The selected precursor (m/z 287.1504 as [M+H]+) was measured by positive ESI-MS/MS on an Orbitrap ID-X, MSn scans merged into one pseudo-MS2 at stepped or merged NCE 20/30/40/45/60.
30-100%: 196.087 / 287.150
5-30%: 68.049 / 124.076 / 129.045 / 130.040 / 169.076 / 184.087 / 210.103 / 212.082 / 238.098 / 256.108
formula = C15H18N4O2
smiles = CNC(=O)CC1CN(c2ncc3ccccc3n2)CC1O
